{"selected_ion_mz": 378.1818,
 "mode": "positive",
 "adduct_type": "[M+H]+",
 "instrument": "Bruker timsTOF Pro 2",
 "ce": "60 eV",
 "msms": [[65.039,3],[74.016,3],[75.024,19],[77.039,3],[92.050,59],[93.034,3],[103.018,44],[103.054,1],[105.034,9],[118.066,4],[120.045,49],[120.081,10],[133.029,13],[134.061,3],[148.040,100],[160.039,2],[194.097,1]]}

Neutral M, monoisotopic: 377.1739. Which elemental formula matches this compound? C22H23N3O3. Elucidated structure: NC(=O)c1cccc(C(=O)N2CCC(C(=O)N3CCc4ccccc43)CC2)c1.
